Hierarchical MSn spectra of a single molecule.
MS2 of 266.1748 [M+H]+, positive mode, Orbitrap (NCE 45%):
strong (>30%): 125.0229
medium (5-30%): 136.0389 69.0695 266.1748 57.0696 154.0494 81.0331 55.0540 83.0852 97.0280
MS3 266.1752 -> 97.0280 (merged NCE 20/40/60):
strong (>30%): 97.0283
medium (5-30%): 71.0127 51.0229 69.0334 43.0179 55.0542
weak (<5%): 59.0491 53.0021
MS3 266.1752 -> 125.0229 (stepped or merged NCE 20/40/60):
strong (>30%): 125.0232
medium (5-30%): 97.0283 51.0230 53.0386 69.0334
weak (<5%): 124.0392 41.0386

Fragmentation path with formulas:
C15H24NO3+ -(C10H19NO)-> C5H5O2+
C15H24NO3+ -(C9H19N)-> C6H5O3+
- Candidate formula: C15H23NO3
- Structural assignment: CC(C)(C)CC1CCCN1Cc1ccoc1C(=O)O
